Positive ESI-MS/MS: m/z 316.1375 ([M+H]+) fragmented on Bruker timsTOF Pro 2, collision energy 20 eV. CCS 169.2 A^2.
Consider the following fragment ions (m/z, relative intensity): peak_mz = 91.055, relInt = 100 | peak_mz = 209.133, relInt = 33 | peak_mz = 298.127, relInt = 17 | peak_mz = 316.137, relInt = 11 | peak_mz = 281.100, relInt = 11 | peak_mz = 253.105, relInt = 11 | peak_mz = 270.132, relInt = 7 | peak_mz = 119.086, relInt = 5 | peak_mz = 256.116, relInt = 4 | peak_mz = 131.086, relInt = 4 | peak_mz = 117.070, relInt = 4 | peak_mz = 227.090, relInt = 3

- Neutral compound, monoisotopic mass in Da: 315.1293
- PRECURSOR_FORMULA: C18H22NO2S+
- Product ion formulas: 298.127 C18H20NOS+, 270.132 C17H20NS+, 256.116 C16H18NS+, 119.086 C9H11+, 91.055 C7H7+
- Neutral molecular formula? C18H21NO2S
- SMILES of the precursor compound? Cc1ccccc1CCNC(=O)CS(=O)Cc1ccccc1
